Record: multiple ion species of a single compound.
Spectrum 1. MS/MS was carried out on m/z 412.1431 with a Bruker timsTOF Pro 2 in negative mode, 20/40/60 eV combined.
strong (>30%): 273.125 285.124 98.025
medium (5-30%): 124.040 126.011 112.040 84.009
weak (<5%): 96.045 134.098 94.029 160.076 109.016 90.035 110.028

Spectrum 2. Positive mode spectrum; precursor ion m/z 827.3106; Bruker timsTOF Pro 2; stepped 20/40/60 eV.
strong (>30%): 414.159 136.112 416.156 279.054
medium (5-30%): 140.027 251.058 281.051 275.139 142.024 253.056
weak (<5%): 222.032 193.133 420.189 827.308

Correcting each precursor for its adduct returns 413.1504 from 412.1431 as [M-H]-; 413.1517 from 827.3106 as [2M+H]+.
What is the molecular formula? C22H24ClN3O3
Label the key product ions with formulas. from the [2M+H]+ precursor, 414.159 C22H25ClN3O3+, 279.054 C13H12ClN2O3+, 251.058 C12H12ClN2O2+, 140.027 C7H7ClN+, 136.112 C9H14N+
Structural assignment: Cc1cc(C)c(NC(=O)CNC(=O)C2CC(=O)N(c3ccccc3Cl)C2)c(C)c1
